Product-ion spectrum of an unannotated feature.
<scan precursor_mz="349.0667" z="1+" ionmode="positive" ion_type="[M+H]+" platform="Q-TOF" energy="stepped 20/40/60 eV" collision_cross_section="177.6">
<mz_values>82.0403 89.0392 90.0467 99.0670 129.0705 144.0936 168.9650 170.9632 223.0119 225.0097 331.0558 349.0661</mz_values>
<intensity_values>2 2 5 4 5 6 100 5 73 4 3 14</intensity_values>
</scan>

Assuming [M+H]+, what neutral mass results? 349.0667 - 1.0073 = 348.0594 Da.
Elemental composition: C15H17BrN4O, +2.4 ppm, RDBE 9.
Formulas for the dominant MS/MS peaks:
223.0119 C11H12Br+, loss of C4H6N4O
168.9650 C7H6Br+, loss of C8H12N4O
144.0936 C11H12+, loss of C4H6BrN4O
99.0670 C3H7N4+, loss of C12H11BrO
Identified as 1-(3-bromophenyl)-N-[(4H-1,2,4-triazol-3-yl)methyl]cyclopentane-1-carboxamide (C15H17BrN4O); SMILES: O=C(NCc1nnc[nH]1)C1(c2cccc(Br)c2)CCCC1
